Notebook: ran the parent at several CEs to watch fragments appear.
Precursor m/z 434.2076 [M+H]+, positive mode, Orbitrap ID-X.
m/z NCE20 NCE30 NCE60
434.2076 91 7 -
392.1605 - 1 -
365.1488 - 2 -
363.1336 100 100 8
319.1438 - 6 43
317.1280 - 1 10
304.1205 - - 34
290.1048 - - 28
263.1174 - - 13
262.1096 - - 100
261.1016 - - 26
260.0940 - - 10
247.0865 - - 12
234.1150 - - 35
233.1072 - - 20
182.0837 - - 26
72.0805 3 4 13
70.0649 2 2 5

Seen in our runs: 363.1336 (C21H19N2O4+) tops the low-energy scan, 262.1096 (C17H14N2O+) tops the high-energy scan.
Molecular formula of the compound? C25H27N3O4. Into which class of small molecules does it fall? Alkaloids and derivatives > Camptothecins. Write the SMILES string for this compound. CCC1(O)C(=O)OCc2c1cc1n(c2=O)Cc2c-1nc1ccccc1c2CCNC(C)C. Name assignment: Belotecan.
